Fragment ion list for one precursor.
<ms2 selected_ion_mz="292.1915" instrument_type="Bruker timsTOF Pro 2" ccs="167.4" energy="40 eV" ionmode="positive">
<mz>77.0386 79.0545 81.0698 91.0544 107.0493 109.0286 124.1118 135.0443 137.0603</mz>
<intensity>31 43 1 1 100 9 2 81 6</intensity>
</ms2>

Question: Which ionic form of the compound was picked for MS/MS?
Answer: [M+H]+
Question: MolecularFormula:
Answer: C17H25NO3
Question: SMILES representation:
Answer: COCCC1CCCCN(C(=O)c2ccoc2C2CC2)C1
